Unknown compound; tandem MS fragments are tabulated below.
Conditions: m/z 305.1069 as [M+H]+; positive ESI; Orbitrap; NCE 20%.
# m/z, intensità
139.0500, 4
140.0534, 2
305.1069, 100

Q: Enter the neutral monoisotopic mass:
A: 304.0994
Q: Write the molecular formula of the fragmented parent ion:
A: C14H17N4O2S+
Q: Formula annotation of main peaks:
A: 139.0500 C6H7N2O2+
Q: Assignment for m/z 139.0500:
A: C6H7N2O2+
Q: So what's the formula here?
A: C14H16N4O2S
Q: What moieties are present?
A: amide; pyridine; morpholine; thiazole
Q: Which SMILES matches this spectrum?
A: C1CC1NC(=O)C1CN(c2nc3cnccc3s2)CCO1
Q: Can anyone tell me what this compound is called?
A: N-cyclopropyl-4-{[1,3]thiazolo[4,5-c]pyridin-2-yl}morpholine-2-carboxamide
